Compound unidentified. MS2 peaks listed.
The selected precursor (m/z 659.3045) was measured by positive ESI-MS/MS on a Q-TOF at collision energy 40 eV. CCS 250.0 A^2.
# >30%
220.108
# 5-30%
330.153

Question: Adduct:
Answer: [2M+H]+
Question: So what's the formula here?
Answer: C16H19N5O3
Question: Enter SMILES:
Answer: CN1CCN(C(=O)c2cncc(O)c2)CC1c1nc(C2CC2)no1
Question: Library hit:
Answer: 5-[3-(3-cyclopropyl-1,2,4-oxadiazol-5-yl)-4-methylpiperazine-1-carbonyl]pyridin-3-ol
